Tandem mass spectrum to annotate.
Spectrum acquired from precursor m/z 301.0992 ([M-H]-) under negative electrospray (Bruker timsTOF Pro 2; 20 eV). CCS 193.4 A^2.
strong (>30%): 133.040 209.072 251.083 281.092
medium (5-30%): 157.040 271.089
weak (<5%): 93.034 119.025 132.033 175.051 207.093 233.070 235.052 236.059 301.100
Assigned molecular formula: C16H15FN2O3. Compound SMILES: c1cn(C)c(=O)cc1C(=O)NC1(c2ccccc2F)COC1.
